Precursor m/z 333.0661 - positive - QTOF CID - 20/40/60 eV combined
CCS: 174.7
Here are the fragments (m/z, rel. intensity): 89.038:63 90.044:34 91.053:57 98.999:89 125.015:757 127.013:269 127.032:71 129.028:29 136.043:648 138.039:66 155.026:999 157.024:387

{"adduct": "[M+H]+", "formula": "C13H17ClN2O4S", "groups": "methoxy; urea; benzene ring; aryl chloride", "name": "1-[(5-chloro-2-methoxyphenyl)methyl]-3-(1,1-dioxo-1lambda6-thiolan-3-yl)urea", "smiles": "C(=O)(NCc1cc(Cl)ccc1OC)NC1CCS(=O)(=O)C1"}
